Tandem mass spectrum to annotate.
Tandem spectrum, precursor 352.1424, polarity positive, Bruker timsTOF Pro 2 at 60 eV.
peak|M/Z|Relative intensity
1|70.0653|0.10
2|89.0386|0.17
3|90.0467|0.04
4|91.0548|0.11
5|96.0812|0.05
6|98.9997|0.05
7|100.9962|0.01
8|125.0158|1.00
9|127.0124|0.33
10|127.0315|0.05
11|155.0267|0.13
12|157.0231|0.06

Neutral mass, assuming [M+H]+: 352.1424 - 1.0073 = 351.1351 Da.
Elemental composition C17H22ClN3O3 (+0.4 ppm, RDBE 8), picked from 64 formulas within 10 ppm.
Interpretation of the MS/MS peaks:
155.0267 C8H8ClO+, loss of C9H15N3O2
127.0315 C7H8Cl+, loss of C10H15N3O3
125.0158 C7H6Cl+, loss of C10H17N3O3; chlorobenzyl
98.9997 C5H4Cl+, loss of C12H19N3O3
91.0548 C7H7+, loss of C10H16ClN3O3; benzyl/tropylium
89.0386 C7H5+, loss of C10H18ClN3O3
70.0653 C4H8N+, loss of C13H15ClN2O3; pyrrolinium (proline/pyrrolidine immonium)
Parts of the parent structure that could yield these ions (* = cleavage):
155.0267 *Cc1c(Cl)cccc1OC
127.0315 *Cc1c(*)cccc1Cl
125.0158 *Cc1c(*)cccc1Cl
70.0653 *C1CN(C)C1
Formula C17H22ClN3O3 - structure COc1cccc(Cl)c1CNC(=O)C1CC(=O)N(C2CN(C)C2)C1.
